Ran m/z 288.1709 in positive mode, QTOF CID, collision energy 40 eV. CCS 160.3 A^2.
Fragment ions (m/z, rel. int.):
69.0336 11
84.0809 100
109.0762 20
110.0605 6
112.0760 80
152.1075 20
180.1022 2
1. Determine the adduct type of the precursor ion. [M+H]+
2. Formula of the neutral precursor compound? C16H21N3O2
3. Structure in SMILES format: CN(C(=O)C1CCCN(C(=O)C2CC2)C1)c1ccccn1
